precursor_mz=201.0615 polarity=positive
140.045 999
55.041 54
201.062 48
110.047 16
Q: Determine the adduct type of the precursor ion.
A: [M+H]+
Q: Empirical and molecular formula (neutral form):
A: C6H8N4O4
Q: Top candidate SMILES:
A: Cn1c([N+](=O)[O-])cnc1COC(N)=O
Q: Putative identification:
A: ronidazole
Q: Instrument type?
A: Orbitrap ID-X
Q: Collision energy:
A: NCE 15
